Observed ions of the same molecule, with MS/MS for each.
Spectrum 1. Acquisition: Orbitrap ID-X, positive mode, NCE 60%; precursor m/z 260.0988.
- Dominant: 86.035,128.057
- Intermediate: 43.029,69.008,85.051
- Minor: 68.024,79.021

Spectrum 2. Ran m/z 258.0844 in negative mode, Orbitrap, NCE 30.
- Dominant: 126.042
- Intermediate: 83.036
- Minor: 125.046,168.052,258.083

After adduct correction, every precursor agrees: 259.0915 from 260.0988 as [M+H]+, 259.0917 from 258.0844 as [M-H]-.
- Assigned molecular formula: C8H13N5O5
- Key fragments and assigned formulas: from the [M+H]+ precursor, 128.057 C3H6N5O+; 85.051 C2H5N4+
- What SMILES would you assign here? Nc1nc(N)n(C2OC(CO)C(O)C2O)c(=O)n1
- Library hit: 6-Amino-5-azacytidine
